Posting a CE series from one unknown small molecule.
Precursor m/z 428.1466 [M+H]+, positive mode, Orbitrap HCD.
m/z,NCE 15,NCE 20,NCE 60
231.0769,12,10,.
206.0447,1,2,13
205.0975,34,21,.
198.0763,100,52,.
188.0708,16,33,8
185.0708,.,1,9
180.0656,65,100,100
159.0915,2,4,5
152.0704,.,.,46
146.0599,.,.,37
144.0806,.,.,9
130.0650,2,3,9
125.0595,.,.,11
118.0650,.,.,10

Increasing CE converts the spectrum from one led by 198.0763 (C9H12NO4+) to one led by 180.0656 (C9H10NO3+).
Base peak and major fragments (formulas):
231.0769 C12H11N2O3+, 206.0447 C10H8NO4+, 205.0975 C11H13N2O2+, 198.0763 C9H12NO4+, 188.0708 C11H10NO2+, 180.0656 C9H10NO3+, 152.0704 C8H10NO2+, 146.0599 C9H8NO+
Neutral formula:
C21H21N3O7
Based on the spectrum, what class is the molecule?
Organic acids and derivatives > Carboxylic acids and derivatives
Write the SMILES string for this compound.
COc1cc(NC(=O)NC(Cc2c[nH]c3ccccc23)C(=O)O)c(C(=O)O)cc1OC
